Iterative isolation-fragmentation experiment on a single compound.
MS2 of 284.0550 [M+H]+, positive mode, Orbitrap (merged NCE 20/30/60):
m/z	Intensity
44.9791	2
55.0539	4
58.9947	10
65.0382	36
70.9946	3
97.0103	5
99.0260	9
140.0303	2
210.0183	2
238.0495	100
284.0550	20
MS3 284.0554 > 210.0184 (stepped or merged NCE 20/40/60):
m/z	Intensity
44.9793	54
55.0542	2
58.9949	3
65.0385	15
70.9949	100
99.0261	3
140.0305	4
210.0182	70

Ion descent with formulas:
C13H12F2NO2S+ -(C3H6O2)-> C10H6F2NS+
Q: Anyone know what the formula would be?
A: C13H11F2NO2S
Q: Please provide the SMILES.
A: CC(C)(C(=O)O)c1csc(-c2c(F)cccc2F)n1
